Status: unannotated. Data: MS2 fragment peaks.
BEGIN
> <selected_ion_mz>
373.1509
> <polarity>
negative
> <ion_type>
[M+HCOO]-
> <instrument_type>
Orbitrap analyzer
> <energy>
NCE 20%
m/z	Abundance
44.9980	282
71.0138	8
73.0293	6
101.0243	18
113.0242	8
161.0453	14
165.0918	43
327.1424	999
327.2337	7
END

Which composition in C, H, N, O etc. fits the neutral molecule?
C16H24O7
Compound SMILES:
CC(O)CCc1ccc(OC2OC(CO)C(O)C(O)C2O)cc1
Which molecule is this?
4-(3-Hydroxybutyl)phenyl beta-D-glucopyranoside
